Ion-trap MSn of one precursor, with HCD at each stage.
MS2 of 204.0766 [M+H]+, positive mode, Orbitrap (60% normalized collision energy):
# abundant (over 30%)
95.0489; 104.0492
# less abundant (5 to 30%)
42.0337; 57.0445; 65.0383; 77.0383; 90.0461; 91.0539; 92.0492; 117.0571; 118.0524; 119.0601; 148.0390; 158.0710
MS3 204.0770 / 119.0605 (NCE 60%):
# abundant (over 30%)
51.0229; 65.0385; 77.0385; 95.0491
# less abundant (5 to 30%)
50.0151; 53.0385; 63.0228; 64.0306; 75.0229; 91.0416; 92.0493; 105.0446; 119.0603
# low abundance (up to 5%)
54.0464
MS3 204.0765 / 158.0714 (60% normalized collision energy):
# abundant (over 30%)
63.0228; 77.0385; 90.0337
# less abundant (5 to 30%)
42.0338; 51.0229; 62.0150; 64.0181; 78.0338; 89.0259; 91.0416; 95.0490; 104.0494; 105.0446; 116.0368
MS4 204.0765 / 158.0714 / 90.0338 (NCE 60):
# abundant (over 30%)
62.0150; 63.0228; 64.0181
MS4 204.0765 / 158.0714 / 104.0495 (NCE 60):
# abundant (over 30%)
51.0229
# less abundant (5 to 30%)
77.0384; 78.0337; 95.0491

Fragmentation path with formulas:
C10H10N3O2+, minus CH2O2 gives C9H8N3+, minus C2H2N2 gives C7H6N+
formula	C10H9N3O2
name	4-(1-methyl-1H-1,2,4-triazol-3-yl)benzoic acid
smiles	c1cc(-c2ncn(C)n2)ccc1C(=O)O
